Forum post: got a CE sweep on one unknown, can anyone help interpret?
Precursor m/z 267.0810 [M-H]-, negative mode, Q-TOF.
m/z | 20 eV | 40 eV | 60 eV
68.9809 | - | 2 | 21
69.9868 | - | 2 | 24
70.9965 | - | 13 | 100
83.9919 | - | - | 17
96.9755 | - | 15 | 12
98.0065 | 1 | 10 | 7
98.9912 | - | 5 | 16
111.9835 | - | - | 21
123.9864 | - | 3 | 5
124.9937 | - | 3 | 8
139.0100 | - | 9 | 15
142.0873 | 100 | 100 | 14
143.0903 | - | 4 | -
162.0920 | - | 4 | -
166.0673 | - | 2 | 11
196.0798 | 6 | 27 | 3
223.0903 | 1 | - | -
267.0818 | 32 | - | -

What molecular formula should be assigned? C12H16N2O3S
What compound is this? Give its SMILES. O=C(O)CC1CCN(C(=O)Cc2cscn2)CC1
